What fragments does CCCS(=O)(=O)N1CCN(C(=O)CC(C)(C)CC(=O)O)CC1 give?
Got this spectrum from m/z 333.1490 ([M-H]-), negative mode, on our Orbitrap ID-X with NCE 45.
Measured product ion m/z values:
medium (5–30 %): 59.013,63.962,85.077,122.028,140.108,141.055,148.043,149.038,184.097,227.139
tall (> 30 %): 97.065,191.085
